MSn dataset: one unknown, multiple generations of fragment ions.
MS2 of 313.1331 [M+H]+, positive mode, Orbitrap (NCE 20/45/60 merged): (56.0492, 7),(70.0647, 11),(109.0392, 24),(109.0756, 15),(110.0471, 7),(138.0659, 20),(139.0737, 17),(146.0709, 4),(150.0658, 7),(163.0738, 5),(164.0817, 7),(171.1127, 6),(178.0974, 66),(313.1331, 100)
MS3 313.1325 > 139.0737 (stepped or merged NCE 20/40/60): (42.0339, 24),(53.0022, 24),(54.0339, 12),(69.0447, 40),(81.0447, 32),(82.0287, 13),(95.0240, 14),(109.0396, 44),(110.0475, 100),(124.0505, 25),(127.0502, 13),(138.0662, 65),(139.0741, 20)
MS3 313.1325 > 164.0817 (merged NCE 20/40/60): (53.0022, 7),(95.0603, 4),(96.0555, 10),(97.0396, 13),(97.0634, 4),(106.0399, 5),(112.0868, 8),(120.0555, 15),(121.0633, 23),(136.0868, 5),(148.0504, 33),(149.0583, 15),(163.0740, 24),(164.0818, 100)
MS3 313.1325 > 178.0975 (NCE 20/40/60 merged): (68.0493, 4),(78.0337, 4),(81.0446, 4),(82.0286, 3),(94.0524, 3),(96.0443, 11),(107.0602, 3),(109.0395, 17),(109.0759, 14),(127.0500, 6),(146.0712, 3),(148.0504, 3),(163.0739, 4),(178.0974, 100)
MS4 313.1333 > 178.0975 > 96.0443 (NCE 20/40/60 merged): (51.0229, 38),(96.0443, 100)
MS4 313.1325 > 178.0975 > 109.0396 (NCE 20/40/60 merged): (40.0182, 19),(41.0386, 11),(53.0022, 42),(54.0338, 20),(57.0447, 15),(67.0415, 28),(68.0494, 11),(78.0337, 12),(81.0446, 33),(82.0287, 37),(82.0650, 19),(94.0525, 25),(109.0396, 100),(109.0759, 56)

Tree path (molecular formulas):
C13H21N4O3S+ -(C7H12NO2S)-> C6H9N3O+
C13H21N4O3S+ -(C5H11NO2S)-> C8H10N3O+
C13H21N4O3S+ -(C4H9NO2S)-> C9H12N3O+ -(C4H7N)-> C5H5N2O+
{"formula": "C13H20N4O3S", "smiles": "COc1ccnc(N2CCC(N(C)S(=O)(=O)C3CC3)C2)n1"}
